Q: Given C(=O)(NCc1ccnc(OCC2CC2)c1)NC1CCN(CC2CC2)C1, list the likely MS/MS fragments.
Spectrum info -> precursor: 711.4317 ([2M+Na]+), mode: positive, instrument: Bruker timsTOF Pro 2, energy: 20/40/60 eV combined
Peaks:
Large [above 30% of base peak]: 367.2099 [C19H28N4NaO2+]
Medium [5-30%]: 140.0682,163.1246 [C10H15N2+]
Small [below 5%]: 201.1017
CCS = 258.1
